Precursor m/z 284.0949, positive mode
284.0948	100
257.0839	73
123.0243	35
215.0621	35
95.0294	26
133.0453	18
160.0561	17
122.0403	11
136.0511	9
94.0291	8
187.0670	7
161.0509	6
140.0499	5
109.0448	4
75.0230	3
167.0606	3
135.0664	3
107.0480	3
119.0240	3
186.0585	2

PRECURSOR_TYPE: [M+H]+
Possible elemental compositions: C13H17NO4S (-0.7 ppm), C14H10FN5O (+2.4 ppm), C9H13N7O2S (+8.8 ppm); 28 CHNOPSFCl formulas within 10 ppm
From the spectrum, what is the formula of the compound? C14H10FN5O
Connectivity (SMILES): O=C(Nc1ccc(-n2cncn2)nc1)c1ccc(F)cc1
Instrument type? Bruker timsTOF Pro 2
Which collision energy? stepped 20/40/60 eV
Collision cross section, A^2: 170.8
